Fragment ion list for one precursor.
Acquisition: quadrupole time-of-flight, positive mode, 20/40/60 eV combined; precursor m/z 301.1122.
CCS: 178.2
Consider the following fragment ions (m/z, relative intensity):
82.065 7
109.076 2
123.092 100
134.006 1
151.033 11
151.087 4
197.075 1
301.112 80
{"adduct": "[M+H]+", "neutral_mass": "300.1045", "precursor_ion": "C15H17N4OS+", "fragments": "151.087 C8H11N2O+; 151.033 C7H7N2S+; 123.092 C7H11N2+", "formula": "C15H16N4OS", "rdbe": "10", "groups": "amide, benzene ring, pyrazole", "smiles": "Cc1nn(C)c(C)c1CC(=O)Nc1ccc2nscc2c1"}
